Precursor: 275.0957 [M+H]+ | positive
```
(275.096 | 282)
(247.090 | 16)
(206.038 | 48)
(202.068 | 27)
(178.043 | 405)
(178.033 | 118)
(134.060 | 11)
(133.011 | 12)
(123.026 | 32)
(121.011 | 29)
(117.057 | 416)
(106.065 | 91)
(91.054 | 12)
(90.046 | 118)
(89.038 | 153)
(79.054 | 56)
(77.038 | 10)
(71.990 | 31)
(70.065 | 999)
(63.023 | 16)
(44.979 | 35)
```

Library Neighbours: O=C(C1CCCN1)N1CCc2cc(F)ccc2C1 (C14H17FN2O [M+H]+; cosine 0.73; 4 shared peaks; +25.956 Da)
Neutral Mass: 274.0888
Candidate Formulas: C13H14N4OS (-1.5 ppm), C7H17Cl2FN6 (+3.1 ppm), C14H15N2O2P (+4.8 ppm); 16 CHNOPSFCl formulas within 5 ppm
Formula: C13H14N4OS
Precursor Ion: C13H15N4OS+
Fragments: 206.038 C9H8N3OS+, 178.043 C8H8N3S+, 79.054 C6H7+, 70.065 C4H8N+
Diagnostic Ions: 70.065 = pyrrolinium (proline/pyrrolidine immonium)
Rdbe: 9
Smiles: O=C(Nc1snnc1-c1ccccc1)C1CCCN1
Instrument: Orbitrap ID-X, MSn scans merged into one pseudo-MS2
Collision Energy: NCE 20/30/40/60 merged
